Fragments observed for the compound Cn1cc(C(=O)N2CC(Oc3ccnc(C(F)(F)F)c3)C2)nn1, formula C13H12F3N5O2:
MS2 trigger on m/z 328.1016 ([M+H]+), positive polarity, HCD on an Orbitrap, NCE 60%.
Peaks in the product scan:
peak_mz	Height
42.034	999
54.034	44
68.049	51
80.049	36
81.057	42
82.028	216
110.034	231
128.045	938
